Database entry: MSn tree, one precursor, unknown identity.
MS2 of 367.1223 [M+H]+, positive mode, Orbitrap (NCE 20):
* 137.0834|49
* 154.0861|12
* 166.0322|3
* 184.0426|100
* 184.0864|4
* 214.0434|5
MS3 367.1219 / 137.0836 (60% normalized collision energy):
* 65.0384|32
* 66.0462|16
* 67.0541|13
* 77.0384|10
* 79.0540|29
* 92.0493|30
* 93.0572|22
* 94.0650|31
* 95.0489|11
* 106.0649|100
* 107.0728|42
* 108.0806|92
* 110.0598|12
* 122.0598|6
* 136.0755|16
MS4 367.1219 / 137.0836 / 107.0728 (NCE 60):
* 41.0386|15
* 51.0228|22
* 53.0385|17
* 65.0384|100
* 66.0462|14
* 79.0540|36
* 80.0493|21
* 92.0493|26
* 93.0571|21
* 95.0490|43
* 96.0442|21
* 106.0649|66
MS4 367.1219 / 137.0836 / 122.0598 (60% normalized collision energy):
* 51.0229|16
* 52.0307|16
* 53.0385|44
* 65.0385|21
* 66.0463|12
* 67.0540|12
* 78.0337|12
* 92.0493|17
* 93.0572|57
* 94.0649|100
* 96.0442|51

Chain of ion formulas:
C19H19N4O2S+, minus C11H8N3OS gives C8H11NO+, minus CH2O gives C7H9N+
C19H19N4O2S+, minus C11H8N3OS gives C8H11NO+, minus CH3 gives C7H8NO+
1. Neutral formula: C19H18N4O2S
2. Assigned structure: COc1ccnc(C[S+]([O-])c2nc3ccc(-n4cccc4)cc3[nH]2)c1C
